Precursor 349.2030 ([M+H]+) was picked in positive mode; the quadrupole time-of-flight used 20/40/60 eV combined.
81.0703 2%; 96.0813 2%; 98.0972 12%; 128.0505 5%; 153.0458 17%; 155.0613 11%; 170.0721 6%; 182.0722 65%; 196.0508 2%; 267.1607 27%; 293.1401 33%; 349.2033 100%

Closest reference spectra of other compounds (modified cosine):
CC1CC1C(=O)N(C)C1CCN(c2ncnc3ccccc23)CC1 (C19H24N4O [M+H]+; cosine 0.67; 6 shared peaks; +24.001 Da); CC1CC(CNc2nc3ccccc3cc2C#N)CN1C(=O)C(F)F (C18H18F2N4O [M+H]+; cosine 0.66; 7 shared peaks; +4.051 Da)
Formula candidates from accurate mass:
C18H33FOS2 (+0.1 ppm), C15H29ClF4N2 (+0.5 ppm), C21H24N4O (+2.0 ppm), C11H25FN10S (-3.2 ppm), C12H27F3N4O4 (-7.8 ppm); 34 CHNOPSFCl formulas within 10 ppm
What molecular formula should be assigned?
C21H24N4O
Major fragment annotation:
293.1401 C17H17N4O+, 267.1607 C16H19N4+, 182.0722 C11H8N3+
Structure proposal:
N#Cc1cc2ccccc2nc1NCC1CCCN(C(=O)CC2CC2)C1
